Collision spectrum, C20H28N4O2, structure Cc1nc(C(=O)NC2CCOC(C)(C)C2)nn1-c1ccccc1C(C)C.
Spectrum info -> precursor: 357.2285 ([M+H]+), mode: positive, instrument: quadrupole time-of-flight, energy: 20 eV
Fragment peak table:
strong (>30%): 245.1405 [C13H17N4O+]
medium (5-30%): 228.1144 [C13H14N3O+] 246.1386 271.1565 [C15H19N4O+] 283.1564 [C16H19N4O+] 301.1663 [C16H21N4O2+] 357.2291 [C20H29N4O2+]
